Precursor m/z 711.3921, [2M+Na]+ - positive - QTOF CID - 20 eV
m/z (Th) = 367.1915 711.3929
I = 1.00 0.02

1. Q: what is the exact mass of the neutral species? 344.2012
2. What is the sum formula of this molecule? C19H25FN4O
3. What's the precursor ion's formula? C38H50F2N8NaO2+
